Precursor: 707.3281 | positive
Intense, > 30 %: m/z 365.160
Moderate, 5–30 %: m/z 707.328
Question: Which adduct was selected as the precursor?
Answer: [2M+Na]+
Question: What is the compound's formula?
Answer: C18H22N4O3
Question: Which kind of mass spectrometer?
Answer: Bruker timsTOF Pro 2
Question: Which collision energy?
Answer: 20 eV
Question: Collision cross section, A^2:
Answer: 251.4
